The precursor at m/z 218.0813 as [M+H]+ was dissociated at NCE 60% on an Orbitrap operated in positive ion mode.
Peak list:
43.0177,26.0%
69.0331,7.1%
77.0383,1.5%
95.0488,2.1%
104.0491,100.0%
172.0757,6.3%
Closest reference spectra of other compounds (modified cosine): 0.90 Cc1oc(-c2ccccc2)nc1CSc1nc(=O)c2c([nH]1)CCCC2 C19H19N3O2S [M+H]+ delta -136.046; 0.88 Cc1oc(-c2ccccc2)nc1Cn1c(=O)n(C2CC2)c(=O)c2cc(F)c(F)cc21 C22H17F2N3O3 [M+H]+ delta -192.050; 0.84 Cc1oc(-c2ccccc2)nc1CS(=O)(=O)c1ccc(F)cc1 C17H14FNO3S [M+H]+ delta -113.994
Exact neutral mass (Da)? 217.0739
What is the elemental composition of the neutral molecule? C12H11NO3
Formula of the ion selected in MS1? C12H12NO3+
SMILES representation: Cc1oc(-c2ccccc2)nc1CC(=O)O
